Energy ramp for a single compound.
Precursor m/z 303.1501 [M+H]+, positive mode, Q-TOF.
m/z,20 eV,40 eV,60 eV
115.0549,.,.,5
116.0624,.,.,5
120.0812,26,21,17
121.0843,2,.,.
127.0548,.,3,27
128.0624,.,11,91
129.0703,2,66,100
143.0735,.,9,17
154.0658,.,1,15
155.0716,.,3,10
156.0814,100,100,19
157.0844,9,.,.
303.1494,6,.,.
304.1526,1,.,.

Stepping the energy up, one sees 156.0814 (C11H10N+) lose its lead to 129.0703 (C10H9+).
1. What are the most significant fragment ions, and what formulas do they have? 156.0814 C11H10N+; 155.0716 C11H9N+; 154.0658 C11H8N+; 143.0735 C10H9N+; 129.0703 C10H9+; 128.0624 C10H8+; 127.0548 C10H7+; 120.0812 C8H10N+
2. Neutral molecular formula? C20H18N2O
3. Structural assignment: O=C(CNc1cccc2ccccc12)N1CCc2ccccc21
